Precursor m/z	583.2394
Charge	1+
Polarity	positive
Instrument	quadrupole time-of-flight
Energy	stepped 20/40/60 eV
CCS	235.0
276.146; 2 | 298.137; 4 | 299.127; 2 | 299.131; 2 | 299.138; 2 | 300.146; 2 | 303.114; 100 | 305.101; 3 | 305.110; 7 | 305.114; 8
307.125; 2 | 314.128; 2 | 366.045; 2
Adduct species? [2M+Na]+
Candidate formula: C14H20N2O2S
